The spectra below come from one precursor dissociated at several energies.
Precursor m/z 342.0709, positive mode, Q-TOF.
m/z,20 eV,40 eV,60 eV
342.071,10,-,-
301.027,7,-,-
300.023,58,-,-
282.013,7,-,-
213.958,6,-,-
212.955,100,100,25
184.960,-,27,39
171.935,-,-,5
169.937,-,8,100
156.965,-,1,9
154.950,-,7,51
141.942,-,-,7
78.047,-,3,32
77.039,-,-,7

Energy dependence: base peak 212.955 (C8H6BrO2+) at low CE -> 169.937 (C6H3BrO+) at high CE.
Adduct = [M+H]+
Formula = C15H20BrNO3
Smiles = COc1ccc(Br)c(C(=O)NC2CC(OC(C)C)C2)c1
